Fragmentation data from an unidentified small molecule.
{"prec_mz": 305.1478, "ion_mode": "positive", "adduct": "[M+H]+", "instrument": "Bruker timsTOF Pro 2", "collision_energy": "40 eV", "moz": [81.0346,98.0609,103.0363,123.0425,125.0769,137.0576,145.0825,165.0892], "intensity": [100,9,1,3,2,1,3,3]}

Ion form [M+H]+; neutral M computed as 305.1478 - 1.0073 = 304.1405.
Of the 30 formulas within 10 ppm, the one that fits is C14H19F3N2O2 (+2.2 ppm, RDBE 5).
Fragment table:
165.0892 C8H12F3+, loss of C6H8N2O2
98.0609 C5H8NO+, loss of C9H12F3NO
Pieces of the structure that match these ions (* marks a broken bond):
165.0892 *C1CCCCC1CC(F)(F)F
98.0609 *NCc1ccco1
The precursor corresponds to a C14H19F3N2O2 species with structure O=C(NCc1ccco1)NC1CCCCC1CC(F)(F)F.
